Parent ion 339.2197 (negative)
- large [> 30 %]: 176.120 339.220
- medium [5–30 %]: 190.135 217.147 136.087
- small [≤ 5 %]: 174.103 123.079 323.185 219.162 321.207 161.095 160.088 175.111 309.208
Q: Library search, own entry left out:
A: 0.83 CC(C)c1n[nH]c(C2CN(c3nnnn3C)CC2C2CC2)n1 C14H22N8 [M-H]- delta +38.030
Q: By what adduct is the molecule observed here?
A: [M-H]-
Q: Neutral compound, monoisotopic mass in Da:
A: 340.2263
Q: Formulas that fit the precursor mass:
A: C17H29FN4O2 (-1.4 ppm), C20H28N4O (+2.0 ppm), C19H33ClN2O (-3.4 ppm), C15H28F4N4 (+5.8 ppm), C15H34FN2O3P (-6.3 ppm); 21 CHNOPSFCl formulas within 10 ppm
Q: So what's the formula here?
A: C20H28N4O
Q: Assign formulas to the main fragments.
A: 217.147 C12H17N4-; 190.135 C11H16N3-; 176.120 C10H14N3-; 174.103 C10H12N3-; 136.087 C7H10N3-
Q: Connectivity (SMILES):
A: CC(C)c1n[nH]c(C2CN(Cc3ccc(CO)cc3)CC2C2CC2)n1
Q: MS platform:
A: Bruker timsTOF Pro 2
Q: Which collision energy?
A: 40 eV
Q: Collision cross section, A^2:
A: 183.2
